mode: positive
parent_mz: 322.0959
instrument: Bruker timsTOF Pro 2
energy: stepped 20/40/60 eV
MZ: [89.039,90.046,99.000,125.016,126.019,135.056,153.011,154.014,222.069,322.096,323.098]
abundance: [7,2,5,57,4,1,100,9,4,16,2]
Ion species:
[M+H]+
Chemical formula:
C15H16ClN3O3
Compound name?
5-chloro-2-methyl-N-[(3S,4S)-4-(1H-pyrazol-4-yloxy)oxolan-3-yl]benzamide
Top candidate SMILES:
Cc1ccc(Cl)cc1C(=O)NC1COCC1Oc1cn[nH]c1
